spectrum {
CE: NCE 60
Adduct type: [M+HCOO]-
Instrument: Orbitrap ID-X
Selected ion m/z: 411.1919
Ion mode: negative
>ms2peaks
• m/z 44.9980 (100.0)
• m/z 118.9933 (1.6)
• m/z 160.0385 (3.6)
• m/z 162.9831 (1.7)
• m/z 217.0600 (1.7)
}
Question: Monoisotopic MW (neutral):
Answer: 366.1943
Question: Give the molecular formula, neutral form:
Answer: C22H26N2O3
Question: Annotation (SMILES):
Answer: COCC1CCN(C(=O)c2ccc(C(=O)NCc3cccc(C)c3)cc2)C1
